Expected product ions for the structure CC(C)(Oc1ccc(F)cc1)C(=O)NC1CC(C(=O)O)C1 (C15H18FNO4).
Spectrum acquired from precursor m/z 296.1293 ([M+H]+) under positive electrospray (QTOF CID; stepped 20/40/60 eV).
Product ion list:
peaks <- data.frame(mz_values = c(278.119, 166.087, 156.103, 153.072, 152.070, 138.092, 113.040, 99.045, 98.061, 95.030, 84.081, 84.045, 83.086),
  intensity_values = c(7, 26, 100, 10, 3, 34, 2, 5, 5, 2, 4, 3, 6),
  assignment = c("C15H17FNO3+", NA, "C8H14NO2+", "C9H10FO+", "C8H10NO2+", NA, "C6H6FO+", "C5H7O2+", "C5H8NO+", "C6H4F+", "C5H10N+", "C4H6NO+", NA))
